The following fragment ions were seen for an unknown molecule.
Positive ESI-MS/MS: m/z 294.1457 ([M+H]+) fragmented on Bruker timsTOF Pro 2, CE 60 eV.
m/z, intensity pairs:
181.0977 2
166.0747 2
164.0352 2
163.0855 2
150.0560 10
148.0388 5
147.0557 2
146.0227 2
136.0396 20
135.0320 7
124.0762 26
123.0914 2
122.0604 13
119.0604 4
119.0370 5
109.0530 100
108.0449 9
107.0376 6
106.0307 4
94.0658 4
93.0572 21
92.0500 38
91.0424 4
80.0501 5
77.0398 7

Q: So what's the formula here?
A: C14H19N3O4
Q: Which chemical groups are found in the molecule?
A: amide, methoxy, benzene ring
Q: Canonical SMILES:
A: CCC(=O)NCC(=O)Nc1cc(C(=O)NC)ccc1OC
